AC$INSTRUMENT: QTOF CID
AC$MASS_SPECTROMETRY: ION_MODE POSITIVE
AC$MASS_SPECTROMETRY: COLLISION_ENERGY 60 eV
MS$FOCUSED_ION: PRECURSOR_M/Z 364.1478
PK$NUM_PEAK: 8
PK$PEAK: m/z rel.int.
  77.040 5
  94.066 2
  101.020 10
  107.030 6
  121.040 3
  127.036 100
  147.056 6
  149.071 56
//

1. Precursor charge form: [M+H]+
2. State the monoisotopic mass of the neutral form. 363.1394
3. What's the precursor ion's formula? C18H20F2N3O3+
4. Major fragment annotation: 149.071 C8H9N2O+, 127.036 C7H5F2+, 107.030 C7H4F+
5. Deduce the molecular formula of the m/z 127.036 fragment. C7H5F2+
6. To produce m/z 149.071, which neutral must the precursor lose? C10H11F2NO2
7. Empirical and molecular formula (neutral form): C18H19F2N3O3
8. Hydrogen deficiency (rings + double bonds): 10
9. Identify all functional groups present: carboxylic acid, amide, benzene ring, pyrazole, aryl fluoride
10. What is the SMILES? N(CCC(=O)O)(Cc1ccc(F)c(F)c1)C(=O)c1n[nH]c2c1CCCC2
11. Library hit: 3-{N-[(3,4-difluorophenyl)methyl]-1-(4,5,6,7-tetrahydro-1H-indazol-3-yl)formamido}propanoic acid
